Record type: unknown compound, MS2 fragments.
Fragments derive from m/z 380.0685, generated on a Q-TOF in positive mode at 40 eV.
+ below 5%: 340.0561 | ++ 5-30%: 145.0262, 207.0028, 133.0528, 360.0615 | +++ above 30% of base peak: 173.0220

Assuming [M+H]+, subtracting the adduct gives 380.0685 - 1.0073 = 379.0612 Da for the neutral.
Formula: C17H12F3N3O2S, +2.6 ppm, RDBE 12 (one of 157 candidates at 10 ppm).
Annotated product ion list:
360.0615 C17H12F2N3O2S+, loss of hydrogen fluoride (FH)
340.0561 C17H11FN3O2S+, loss of F2H2
145.0262 C7H4F3+, loss of C10H9N3O2S
Bond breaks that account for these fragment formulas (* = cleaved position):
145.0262 *c1ccccc1C(F)(F)F
Verdict: COc1ccc(-c2nsc(NC(=O)c3ccccc3C(F)(F)F)n2)cc1 (formula C17H12F3N3O2S).
